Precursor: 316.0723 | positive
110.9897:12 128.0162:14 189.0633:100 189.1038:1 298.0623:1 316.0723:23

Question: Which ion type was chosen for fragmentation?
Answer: [M+H]+
Question: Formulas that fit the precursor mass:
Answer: C13H12F3N3OS (-0.9 ppm), C8H18N3O6PS (-1.2 ppm), C8H16ClFN5O3P (-4.2 ppm); 33 CHNOPSFCl formulas within 5 ppm
Question: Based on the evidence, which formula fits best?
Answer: C13H12F3N3OS
Question: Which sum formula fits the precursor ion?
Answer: C13H13F3N3OS+
Question: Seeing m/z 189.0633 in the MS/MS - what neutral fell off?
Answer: C5H5NOS
Question: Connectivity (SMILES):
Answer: c1(C)cc(C(F)(F)F)nc(CCNC(=O)c2ccsc2)n1
Question: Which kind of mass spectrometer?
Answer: Orbitrap ID-X
Question: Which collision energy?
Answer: NCE 20%
